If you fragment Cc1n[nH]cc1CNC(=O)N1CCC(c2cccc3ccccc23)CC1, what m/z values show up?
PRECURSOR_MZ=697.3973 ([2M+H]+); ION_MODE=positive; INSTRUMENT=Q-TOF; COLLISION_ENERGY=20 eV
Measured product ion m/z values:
#m/e,int,Annotation
349.2020,100,C21H25N4O+
317.1642,5,
302.1310,4,C19H16N3O+
238.1245,9,C16H16NO+
Collision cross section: 253.8
